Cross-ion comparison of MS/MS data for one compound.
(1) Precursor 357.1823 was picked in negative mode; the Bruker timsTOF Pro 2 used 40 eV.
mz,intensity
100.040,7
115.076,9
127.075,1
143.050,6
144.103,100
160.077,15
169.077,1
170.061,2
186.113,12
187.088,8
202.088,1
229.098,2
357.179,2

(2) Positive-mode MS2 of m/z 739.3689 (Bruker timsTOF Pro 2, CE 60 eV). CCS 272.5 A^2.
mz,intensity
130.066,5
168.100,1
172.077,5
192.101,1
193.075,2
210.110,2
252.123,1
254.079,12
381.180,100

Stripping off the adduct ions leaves 358.1896 from 357.1823 as [M-H]-, 358.1898 from 739.3689 as [2M+Na]+.
Q: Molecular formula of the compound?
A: C20H26N2O4
Q: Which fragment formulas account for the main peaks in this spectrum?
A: from the [M-H]- precursor, 187.088 C11H11N2O-; 186.113 C9H16NO3-; 160.077 C10H10NO-; 144.103 C7H14NO2-; 115.076 C6H11O2-
Q: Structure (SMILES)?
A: C(=O)(CC1c2ccccc2C=CN1C(C)=O)NCC(CC(C)C)C(=O)O
